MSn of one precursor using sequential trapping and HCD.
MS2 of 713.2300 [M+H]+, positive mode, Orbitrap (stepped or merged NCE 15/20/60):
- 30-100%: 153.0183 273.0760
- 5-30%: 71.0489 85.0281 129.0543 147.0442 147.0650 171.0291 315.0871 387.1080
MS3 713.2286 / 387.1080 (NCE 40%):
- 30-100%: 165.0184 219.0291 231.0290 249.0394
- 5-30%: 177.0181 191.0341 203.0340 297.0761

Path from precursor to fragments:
C32H41O18+, minus C12H22O10 gives C20H19O8+
Formula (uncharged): C32H40O18
What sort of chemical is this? Phenylpropanoids and polyketides > Flavonoids > Flavonoid glycosides
Enter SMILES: CC1OC(OC2C(Oc3cc(O)c4c(c3)OC(c3ccc(O)cc3)CC4=O)OC(COC3OCC(O)C(O)C3O)C(O)C2O)C(O)C(O)C1O
What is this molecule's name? Theaflavanoside II
Where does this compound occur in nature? Camellia sinensis
